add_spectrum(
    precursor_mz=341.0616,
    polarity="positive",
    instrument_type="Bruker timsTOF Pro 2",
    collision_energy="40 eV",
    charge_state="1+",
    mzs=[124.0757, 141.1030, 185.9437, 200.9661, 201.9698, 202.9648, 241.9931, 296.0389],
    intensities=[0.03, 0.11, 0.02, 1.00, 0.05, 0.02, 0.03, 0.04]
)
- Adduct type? [M+H]+
- Anyone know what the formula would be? C13H17BrN4O2
- Which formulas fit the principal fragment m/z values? 296.0389 C12H15BrN3O+, 200.9661 C6H6BrN2O+, 141.1030 C7H13N2O+
- What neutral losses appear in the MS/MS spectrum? CH3NO (formamide (or NH3 + CO)) to 296.0389
- Structural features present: amide; lactam; piperidine; pyrazole; aryl bromide
- In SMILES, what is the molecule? CCc1n[nH]c(C(=O)N2CCCC3C(=O)NCC32)c1Br
